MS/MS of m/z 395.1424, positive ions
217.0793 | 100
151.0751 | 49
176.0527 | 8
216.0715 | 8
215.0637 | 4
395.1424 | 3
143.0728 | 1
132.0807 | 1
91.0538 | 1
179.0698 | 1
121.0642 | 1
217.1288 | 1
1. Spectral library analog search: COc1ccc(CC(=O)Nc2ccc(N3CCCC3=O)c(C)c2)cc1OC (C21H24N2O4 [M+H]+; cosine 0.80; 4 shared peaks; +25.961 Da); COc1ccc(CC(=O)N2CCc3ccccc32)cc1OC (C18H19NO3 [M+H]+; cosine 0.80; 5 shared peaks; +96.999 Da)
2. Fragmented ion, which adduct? [M+H]+
3. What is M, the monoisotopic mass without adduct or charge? 394.1351
4. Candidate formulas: C22H22N2O3S (0.0 ppm), C19H29ClF2S2 (-4.1 ppm), C16H24ClF5O3 (+4.3 ppm); 77 CHNOPSFCl formulas within 5 ppm
5. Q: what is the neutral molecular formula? C22H22N2O3S
6. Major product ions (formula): 217.0793 C12H13N2S+, 216.0715 C12H12N2S+, 215.0637 C12H11N2S+, 176.0527 C10H10NS+, 151.0751 C9H11O2+
7. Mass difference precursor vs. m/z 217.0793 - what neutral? C10H10O3
8. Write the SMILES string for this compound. O(C)c1cc(CC(=O)N2CCc3cc(-c4csc(C)n4)ccc32)cc(OC)c1
9. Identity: 2-(3,5-DIMETHOXYPHENYL)-1-[5-(2-METHYL-1,3-THIAZOL-4-YL)-2,3-DIHYDRO-1H-INDOL-1-YL]ETHAN-1-ONE
10. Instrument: Orbitrap ID-X
11. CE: NCE 45%
